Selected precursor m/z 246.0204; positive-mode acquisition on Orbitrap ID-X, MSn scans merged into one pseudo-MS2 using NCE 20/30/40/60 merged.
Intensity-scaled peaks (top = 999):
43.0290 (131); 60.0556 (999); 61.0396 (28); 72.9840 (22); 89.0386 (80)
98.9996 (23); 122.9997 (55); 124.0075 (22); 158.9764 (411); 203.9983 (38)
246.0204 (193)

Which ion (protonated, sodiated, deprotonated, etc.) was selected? [M+H]+
Monoisotopic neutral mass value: 245.0123
Write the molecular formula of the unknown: C9H9Cl2N3O
What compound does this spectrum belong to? guanfacine
SMILES: c1ccc(Cl)c(CC(=O)N=C(N)N)c1Cl
